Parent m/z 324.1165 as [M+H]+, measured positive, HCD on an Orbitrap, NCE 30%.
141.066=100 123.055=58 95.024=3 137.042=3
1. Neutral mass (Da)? 323.1092
2. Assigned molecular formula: C18H17N3OS
3. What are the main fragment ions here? 123.055 C6H7N2O+; 95.024 C4H3N2O+
4. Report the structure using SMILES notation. CCn1ccc(C(=O)Nc2ccccc2Sc2ccccc2)n1
5. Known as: 1-ethyl-N-[2-(phenylsulfanyl)phenyl]-1H-pyrazole-3-carboxamide
